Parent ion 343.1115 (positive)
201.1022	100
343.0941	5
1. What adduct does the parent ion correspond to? [M+H]+
2. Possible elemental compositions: C18H18N2O3S (+1.2 ppm), C16H20FO5P (+2.9 ppm), C10H22N4O5S2 (+3.1 ppm), C13H25Cl2N2O2P (+3.4 ppm), C15H16F6O2 (-3.6 ppm); 44 CHNOPSFCl formulas within 5 ppm
3. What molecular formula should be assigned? C18H18N2O3S
4. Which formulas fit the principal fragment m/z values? 201.1022 C12H13N2O+
5. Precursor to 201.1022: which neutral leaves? C6H6O2S
6. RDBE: 11
7. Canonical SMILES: Cc1c(CS(=O)(=O)c2ccccc2)c(=O)n(-c2ccccc2)n1C
8. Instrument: Orbitrap ID-X
9. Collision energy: 30% (normalized)
